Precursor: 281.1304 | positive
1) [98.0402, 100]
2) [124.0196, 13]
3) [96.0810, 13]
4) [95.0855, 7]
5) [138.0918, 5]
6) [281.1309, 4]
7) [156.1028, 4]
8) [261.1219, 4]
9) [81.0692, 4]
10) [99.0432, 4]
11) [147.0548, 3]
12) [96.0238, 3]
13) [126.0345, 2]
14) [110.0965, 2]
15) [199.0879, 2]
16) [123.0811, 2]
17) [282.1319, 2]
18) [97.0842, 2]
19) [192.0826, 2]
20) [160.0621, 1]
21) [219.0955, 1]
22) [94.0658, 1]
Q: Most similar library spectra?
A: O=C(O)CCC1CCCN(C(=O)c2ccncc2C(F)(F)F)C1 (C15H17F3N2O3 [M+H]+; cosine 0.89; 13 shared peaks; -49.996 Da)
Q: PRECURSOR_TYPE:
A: [M+H]+
Q: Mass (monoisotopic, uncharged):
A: 280.1223
Q: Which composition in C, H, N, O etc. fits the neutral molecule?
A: C14H17FN2O3
Q: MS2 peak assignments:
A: 124.0196 C6H3FNO+; 98.0402 C5H5FN+; 96.0810 C6H10N+
Q: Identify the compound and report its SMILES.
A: O=C(O)CC1CCCN(C(=O)c2ccncc2F)CC1
Q: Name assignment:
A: 2-[1-(3-fluoropyridine-4-carbonyl)azepan-4-yl]acetic acid
Q: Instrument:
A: Bruker timsTOF Pro 2
Q: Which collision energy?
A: 40 eV
Q: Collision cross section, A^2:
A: 164.4
